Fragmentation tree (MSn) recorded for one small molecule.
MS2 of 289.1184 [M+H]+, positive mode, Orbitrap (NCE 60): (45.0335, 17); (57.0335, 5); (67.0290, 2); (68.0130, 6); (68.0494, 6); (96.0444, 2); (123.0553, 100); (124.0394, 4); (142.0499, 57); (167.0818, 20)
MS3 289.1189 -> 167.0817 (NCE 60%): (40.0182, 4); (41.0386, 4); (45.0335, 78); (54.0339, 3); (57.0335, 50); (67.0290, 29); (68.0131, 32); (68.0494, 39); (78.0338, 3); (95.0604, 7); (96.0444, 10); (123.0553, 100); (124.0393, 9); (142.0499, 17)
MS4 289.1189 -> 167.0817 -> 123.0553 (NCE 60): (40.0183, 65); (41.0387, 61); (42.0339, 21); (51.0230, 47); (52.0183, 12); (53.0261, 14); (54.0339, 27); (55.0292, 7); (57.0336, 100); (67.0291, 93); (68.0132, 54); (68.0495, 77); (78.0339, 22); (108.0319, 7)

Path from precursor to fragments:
C15H17N2O4+ -(C7H6O2)-> C8H11N2O2+ -(C2H4O)-> C6H7N2O+
{"formula": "C15H16N2O4", "smiles": "CCc1ocnc1C(=O)N1CCOc2cc(O)ccc2C1"}
